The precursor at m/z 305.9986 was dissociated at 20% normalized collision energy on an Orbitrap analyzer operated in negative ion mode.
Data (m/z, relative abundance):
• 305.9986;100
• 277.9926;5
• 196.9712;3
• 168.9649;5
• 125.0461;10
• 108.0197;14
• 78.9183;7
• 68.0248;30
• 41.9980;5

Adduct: [M-H]-
Formula: C11H10BrN5O
Smiles: c1ncnn1CC(=O)NN=Cc1cccc(Br)c1
